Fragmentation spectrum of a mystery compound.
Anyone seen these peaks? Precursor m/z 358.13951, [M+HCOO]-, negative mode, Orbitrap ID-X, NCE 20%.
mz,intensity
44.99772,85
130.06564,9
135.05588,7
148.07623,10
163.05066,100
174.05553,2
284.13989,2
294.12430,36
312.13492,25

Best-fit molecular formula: C17H19N3O3
Enter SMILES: COc1cc(CNC(=O)NC2c3ccccc3CC2O)ccn1
